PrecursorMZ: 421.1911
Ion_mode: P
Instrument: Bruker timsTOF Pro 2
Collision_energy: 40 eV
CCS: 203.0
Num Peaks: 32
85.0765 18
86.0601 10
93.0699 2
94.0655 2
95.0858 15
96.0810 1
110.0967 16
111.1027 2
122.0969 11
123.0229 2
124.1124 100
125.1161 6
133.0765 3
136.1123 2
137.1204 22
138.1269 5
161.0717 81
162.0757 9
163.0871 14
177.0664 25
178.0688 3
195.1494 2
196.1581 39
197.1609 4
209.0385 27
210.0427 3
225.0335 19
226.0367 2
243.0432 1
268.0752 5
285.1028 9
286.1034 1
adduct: [M+H]+
formula: C20H28N4O4S
fragments: 196.1581 C11H20N2O+; 161.0717 C9H9N2O+; 137.1204 C9H15N+; 124.1124 C8H14N+; 85.0765 C4H9N2+
smiles: CC(=O)N1CCN(S(=O)(=O)c2ccc3c(c2)n(C)c(=O)n3C)CC12CCCCC2
